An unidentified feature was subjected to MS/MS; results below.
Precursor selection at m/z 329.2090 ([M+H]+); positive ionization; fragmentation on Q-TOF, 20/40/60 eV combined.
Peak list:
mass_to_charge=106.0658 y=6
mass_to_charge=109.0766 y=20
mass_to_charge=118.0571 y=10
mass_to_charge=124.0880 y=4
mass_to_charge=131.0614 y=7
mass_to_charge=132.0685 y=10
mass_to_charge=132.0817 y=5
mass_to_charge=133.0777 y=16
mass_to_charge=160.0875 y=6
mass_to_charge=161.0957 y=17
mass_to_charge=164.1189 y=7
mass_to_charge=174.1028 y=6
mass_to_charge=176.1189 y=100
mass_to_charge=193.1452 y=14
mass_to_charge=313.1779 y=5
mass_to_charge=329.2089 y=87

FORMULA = C17H24N6O
SMILES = Cc1c(CC(=O)N2CCCC2c2ccc(N(C)C)nn2)cnn1C
